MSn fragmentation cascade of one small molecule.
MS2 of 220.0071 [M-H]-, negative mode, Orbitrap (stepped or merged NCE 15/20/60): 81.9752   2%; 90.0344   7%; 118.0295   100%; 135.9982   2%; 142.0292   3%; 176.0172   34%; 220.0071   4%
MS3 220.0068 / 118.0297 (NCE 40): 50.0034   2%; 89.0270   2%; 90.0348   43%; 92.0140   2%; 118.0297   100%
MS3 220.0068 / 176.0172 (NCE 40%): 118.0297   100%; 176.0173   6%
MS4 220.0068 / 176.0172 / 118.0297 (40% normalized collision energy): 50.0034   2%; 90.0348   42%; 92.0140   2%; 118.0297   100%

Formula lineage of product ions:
C10H6NO3S-, minus CO2 gives C9H6NOS-, minus C2H2S gives C7H4NO-
What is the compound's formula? C10H7NO3S
Putative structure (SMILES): O=C(O)c1csc(-c2ccc(O)cc2)n1
